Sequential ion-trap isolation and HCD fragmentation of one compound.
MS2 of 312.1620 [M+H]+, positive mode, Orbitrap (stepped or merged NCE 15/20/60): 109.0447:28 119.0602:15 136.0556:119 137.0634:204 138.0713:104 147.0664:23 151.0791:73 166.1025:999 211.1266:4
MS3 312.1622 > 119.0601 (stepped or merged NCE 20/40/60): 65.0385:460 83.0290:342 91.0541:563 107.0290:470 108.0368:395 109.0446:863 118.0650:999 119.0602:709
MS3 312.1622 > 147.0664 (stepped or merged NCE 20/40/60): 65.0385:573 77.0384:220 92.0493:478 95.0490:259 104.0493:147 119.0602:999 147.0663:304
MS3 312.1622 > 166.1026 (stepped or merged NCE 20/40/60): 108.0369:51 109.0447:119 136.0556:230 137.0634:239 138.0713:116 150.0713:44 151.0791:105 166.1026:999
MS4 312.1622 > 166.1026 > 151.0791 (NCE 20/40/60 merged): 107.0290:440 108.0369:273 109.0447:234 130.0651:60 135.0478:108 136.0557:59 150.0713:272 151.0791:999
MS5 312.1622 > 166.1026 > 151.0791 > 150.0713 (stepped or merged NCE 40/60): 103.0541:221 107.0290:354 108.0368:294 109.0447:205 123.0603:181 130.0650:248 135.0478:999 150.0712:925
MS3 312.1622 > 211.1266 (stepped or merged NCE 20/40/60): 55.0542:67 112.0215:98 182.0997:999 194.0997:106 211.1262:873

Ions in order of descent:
C17H19FN5+ -(C10H12FN)-> C7H7N4+
C17H19FN5+ -(C7H6N4)-> C10H13FN+ -(CH3)-> C9H10FN+ -(H)-> C9H9FN+
Question: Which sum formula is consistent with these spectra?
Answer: C17H18FN5
Question: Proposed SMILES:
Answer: CCc1cc(NC(C)c2nnnn2-c2ccccc2)ccc1F
